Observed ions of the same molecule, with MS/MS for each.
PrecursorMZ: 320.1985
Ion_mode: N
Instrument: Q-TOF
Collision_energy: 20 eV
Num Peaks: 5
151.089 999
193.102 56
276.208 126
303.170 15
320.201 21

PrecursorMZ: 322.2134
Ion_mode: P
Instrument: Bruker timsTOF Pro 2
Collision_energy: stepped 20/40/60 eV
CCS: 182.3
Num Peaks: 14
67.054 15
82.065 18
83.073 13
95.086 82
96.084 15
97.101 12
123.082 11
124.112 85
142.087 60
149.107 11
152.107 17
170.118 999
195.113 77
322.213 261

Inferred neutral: 321.2058 from 320.1985 as [M-H]-; 321.2061 from 322.2134 as [M+H]+
FORMULA	C17H27N3O3
FRAGMENTS	from the [M-H]- precursor, 276.208 C16H26N3O-; 151.089 C8H11N2O-
SMILES	CC1CC(C(=O)O)CC(C)N1Cc1noc(C2CCCCC2)n1
